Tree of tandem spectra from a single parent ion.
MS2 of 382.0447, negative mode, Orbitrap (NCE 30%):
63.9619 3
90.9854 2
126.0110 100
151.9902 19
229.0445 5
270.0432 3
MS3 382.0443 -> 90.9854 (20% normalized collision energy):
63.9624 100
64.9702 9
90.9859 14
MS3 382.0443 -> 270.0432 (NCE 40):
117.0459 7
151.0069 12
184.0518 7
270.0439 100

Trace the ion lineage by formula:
C16H14ClFN3O3S- -(C14H11ClFN3O)-> C2H3O2S-
C16H14ClFN3O3S- -(C2H5FO2S)-> C14H9ClN3O-
1. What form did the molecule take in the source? [M-H]-
2. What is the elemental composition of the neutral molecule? C16H15ClFN3O3S
3. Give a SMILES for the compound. c1cc(N2CCCS2(=O)=O)cc(NC(=O)Cc2ccc(Cl)cn2)c1F
